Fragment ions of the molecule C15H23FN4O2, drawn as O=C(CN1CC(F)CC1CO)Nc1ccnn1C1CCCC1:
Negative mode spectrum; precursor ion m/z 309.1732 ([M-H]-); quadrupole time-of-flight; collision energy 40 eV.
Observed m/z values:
strong (>30%): 82.040 [C3H4N3-] 259.156 [C14H19N4O-]
medium (5-30%): 150.104 [C8H12N3-] 176.122 191.094 [C9H11N4O-] 203.096 257.143 [C11H18FN4O2-]
weak (<5%): 271.156 [C15H19N4O-]
CCS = 181.0
